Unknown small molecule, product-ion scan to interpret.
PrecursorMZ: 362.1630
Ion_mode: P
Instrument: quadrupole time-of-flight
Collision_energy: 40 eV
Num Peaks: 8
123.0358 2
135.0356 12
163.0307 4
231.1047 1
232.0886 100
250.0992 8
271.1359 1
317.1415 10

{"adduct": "[M+H]+", "formula": "C17H20FN5O3", "name": "4-[1-(2-fluorophenyl)-5-propyl-1H-1,2,4-triazole-3-carbonyl]morpholine-2-carboxamide", "smiles": "CCCc1nc(C(=O)N2CCOC(C(N)=O)C2)nn1-c1ccccc1F"}
